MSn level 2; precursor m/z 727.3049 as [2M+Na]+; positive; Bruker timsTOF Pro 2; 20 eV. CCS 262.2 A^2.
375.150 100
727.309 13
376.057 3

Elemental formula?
C21H21FN2O2
